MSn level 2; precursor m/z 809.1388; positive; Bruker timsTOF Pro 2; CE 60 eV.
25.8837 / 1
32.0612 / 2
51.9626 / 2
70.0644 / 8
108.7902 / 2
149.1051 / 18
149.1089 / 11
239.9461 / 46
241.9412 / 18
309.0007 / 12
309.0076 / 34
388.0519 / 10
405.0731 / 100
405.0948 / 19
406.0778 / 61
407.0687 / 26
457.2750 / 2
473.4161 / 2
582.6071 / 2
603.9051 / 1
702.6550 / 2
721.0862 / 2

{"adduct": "[2M+H]+", "neutral_mass": "404.0648", "formula": "C18H18BrFN4O", "fragments": "70.0644 C4H8N+", "diagnostic_ions": "70.0644 = pyrrolinium (proline/pyrrolidine immonium)", "rdbe": "11", "smiles": "Cc1nn(C)cc1C1CCCN1C(=O)c1cc2c(F)cc(Br)cc2[nH]1"}
